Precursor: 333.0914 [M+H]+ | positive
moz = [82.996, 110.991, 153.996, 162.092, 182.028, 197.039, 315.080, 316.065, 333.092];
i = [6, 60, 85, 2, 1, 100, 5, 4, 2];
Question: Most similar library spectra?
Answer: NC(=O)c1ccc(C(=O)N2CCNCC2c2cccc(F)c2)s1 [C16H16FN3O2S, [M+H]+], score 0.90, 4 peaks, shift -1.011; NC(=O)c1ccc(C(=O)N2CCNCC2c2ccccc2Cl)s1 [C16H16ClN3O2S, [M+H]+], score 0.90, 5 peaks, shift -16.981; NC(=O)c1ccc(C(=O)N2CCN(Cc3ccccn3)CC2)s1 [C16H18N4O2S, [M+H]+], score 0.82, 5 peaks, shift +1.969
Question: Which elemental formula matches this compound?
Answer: C16H16N2O4S
Question: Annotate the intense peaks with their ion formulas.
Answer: 316.065 C16H14NO4S+, 315.080 C16H15N2O3S+, 153.996 C6H4NO2S+, 110.991 C5H3OS+, 82.996 C4H3S+
Question: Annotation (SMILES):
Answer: NC(=O)c1ccc(C(=O)N2CCOc3ccccc3C2CO)s1
Question: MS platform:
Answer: Bruker timsTOF Pro 2
Question: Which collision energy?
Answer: stepped 20/40/60 eV
